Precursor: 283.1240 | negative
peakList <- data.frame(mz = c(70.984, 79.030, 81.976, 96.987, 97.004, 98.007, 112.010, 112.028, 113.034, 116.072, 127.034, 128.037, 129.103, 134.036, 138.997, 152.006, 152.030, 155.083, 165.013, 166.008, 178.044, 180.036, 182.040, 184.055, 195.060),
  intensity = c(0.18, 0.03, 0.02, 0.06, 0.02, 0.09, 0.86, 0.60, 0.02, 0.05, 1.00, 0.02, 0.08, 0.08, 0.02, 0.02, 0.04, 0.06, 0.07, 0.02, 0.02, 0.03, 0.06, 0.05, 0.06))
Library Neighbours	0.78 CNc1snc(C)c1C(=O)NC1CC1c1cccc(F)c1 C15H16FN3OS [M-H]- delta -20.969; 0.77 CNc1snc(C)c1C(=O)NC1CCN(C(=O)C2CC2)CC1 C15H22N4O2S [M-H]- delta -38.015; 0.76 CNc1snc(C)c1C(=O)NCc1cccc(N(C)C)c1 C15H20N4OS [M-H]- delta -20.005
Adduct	[M-H]-
Candidate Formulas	C13H26Cl2O2 (+1.0 ppm), C12H20N4O2S (+2.0 ppm), C9H18F2N4O4 (+5.9 ppm), C14H21ClN2O2 (+7.5 ppm), C12H17FN4O3 (+9.9 ppm); 24 CHNOPSFCl formulas within 10 ppm
Formula	C12H20N4O2S
Precursor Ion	C12H19N4O2S-
Fragments	129.103 C6H13N2O-; 127.034 C5H7N2S-; 112.028 C4H4N2O2-; 112.010 C4H4N2S-; 98.007 C4H4NS-
Smiles	CNC(=O)C(NC(=O)c1c(C)nsc1NC)C(C)C
Instrument	Bruker timsTOF Pro 2
Collision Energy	40 eV
Ccs	166.6
